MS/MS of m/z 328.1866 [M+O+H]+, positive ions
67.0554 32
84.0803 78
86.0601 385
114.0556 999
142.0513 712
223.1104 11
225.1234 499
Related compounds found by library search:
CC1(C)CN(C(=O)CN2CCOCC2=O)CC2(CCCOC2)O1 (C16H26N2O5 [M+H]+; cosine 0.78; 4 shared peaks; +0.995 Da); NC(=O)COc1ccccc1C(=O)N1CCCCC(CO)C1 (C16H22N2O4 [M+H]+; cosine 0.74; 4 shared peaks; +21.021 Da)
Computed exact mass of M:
311.1845
Possible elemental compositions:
C15H25N3O4 (-0.3 ppm), C12H26FN3O5 (-4.0 ppm), C16H26FN3S (+4.1 ppm); 20 CHNOPSFCl formulas within 10 ppm
What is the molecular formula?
C15H25N3O4
Structure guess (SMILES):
O=C(CN1CCOCC1=O)NC1CCCC1N1CCC(O)C1
Which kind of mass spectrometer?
Bruker timsTOF Pro 2
Which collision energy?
40 eV
Collision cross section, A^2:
174.0
